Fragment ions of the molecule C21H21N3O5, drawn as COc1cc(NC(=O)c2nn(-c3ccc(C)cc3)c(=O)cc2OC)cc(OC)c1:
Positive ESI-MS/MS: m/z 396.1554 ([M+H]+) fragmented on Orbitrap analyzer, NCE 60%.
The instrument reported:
```text
65.038 ... 7
91.054 ... 66 C7H7+
106.065 ... 3 C7H8N+
108.080 ... 2 C7H10N+
109.064 ... 58 C7H9O+
119.060 ... 100
122.036 ... 4
125.059 ... 2 C7H9O2+
155.070 ... 4
180.065 ... 3 C9H10NO3+
```
